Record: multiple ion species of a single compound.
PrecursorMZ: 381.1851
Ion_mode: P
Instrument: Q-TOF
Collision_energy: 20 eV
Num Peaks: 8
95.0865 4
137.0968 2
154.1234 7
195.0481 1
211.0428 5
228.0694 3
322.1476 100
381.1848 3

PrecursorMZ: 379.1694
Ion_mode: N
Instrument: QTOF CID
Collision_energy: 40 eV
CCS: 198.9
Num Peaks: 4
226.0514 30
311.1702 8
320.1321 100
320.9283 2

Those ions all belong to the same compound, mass 380.1778 from 381.1851 as [M+H]+; 380.1767 from 379.1694 as [M-H]-.
- What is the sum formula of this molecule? C19H28N2O4S
- Annotate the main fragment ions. from the [M+H]+ precursor, 322.1476 C17H24NO3S+; 211.0428 C10H11O3S+; 154.1234 C9H16NO+; 95.0865 C7H11+
- Which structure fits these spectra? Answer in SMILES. CC1(C)Cc2cccc(S(=O)(=O)NC(CC(N)=O)C3CCCCC3)c2O1
